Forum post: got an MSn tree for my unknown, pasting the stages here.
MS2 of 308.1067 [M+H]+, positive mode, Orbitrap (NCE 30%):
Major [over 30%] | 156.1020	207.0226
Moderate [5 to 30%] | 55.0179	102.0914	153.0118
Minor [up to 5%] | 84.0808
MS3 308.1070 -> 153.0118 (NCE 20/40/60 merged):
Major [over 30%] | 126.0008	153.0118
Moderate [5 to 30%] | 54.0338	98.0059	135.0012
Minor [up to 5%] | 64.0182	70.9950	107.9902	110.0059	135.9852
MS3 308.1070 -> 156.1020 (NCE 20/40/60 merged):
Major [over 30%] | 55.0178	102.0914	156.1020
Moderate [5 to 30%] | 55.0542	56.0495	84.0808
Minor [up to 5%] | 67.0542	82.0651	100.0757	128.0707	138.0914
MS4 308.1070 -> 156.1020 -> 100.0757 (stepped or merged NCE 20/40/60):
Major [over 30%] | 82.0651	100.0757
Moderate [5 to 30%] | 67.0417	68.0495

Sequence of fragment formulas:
C14H18N3O3S+ -(C8H13NO2)-> C6H5N2OS+
C14H18N3O3S+ -(C6H4N2OS)-> C8H14NO2+ -(C3H4O)-> C5H10NO+
{"formula": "C14H17N3O3S", "smiles": "O=C(CCn1cnc2sccc2c1=O)N1CCC(CO)C1", "name": "3-{3-[3-(hydroxymethyl)pyrrolidin-1-yl]-3-oxopropyl}-3H,4H-thieno[2,3-d]pyrimidin-4-one"}
